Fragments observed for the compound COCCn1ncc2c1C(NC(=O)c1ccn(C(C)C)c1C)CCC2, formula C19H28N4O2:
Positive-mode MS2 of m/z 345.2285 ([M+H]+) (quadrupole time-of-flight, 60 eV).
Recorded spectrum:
 mass/charge            I   annotation
    108.0452         1.00      C6H6NO+
    121.0771         0.83      C7H9N2+
    147.0926         0.77     C9H11N2+
    149.1081         0.65     C9H13N2+
    107.0624         0.65      C6H7N2+
     94.0659         0.40
    120.0815         0.32      C8H10N+
     82.0657         0.29       C5H8N+
     77.0391         0.28
    179.1187         0.27   C10H15N2O+
     80.0505         0.24       C5H6N+
    106.0660         0.22       C7H8N+
    135.0926         0.20     C8H11N2+
    132.0691         0.19      C8H8N2+
     79.0550         0.15
    150.0921         0.15     C9H12NO+
     93.0576         0.13       C6H7N+
    145.0770         0.12      C9H9N2+
    118.0656         0.11       C8H8N+
